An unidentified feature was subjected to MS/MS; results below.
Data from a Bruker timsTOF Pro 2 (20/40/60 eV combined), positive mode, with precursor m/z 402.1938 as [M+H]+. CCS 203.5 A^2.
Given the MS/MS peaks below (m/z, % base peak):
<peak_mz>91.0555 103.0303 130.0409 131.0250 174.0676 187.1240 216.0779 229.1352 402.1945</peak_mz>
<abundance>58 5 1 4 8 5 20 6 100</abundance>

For [M+H]+ the neutral molecule weighs 402.1938 - 1.0073 = 401.1865.
Formula: C23H23N5O2, +3.4 ppm, RDBE 15 (one of 83 candidates at 10 ppm).
The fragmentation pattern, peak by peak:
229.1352 C14H17N2O+, loss of C9H7N3O
216.0779 C11H10N3O2+, loss of C12H14N2
187.1240 C12H15N2+, loss of C11H9N3O2
174.0676 C9H8N3O+, loss of C14H16N2O
131.0250 C7H3N2O+, loss of C16H21N3O
103.0303 C6H3N2+, loss of C17H21N3O2
91.0555 C7H7+, loss of C16H17N5O2; benzyl/tropylium
It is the C23H23N5O2 compound drawn as Cc1nn(Cc2ccccc2)c(C)c1C1COCCN1C(=O)c1ccc(C#N)cn1.
